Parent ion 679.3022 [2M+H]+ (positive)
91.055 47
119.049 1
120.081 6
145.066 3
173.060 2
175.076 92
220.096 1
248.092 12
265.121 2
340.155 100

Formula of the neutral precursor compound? C20H21NO4. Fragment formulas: 340.155 C20H22NO4+; 248.092 C13H14NO4+; 175.076 C11H11O2+; 145.066 C10H9O+; 120.081 C8H10N+; 91.055 C7H7+. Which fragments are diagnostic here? 91.055 = benzyl/tropylium. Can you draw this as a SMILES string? O=C(O)CN(Cc1ccccc1)C(=O)c1cccc(C2CCOC2)c1. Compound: 2-{N-benzyl-1-[3-(oxolan-3-yl)phenyl]formamido}acetic acid. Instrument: Bruker timsTOF Pro 2. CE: stepped 20/40/60 eV. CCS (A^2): 257.7.
